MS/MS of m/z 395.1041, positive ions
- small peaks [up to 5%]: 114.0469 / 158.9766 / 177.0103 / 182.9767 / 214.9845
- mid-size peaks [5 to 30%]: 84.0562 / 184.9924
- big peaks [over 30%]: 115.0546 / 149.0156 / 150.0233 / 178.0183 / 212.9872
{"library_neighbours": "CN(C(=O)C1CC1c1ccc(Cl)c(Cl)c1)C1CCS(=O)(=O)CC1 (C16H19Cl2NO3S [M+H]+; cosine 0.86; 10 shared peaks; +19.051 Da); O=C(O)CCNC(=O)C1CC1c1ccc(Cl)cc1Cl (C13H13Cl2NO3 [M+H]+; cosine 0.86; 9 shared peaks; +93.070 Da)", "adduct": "[M+H]+", "formula": "C18H20Cl2N4O2", "fragments": "212.9872 C10H7Cl2O+; 150.0233 C9H7Cl+; 149.0156 C9H6Cl+", "smiles": "COC1CC(c2nncn2C)N(CC2=Cc3cc(Cl)cc(Cl)c3OC2)C1", "instrument": "Bruker timsTOF Pro 2", "collision_energy": "60 eV", "ccs": "186.0"}
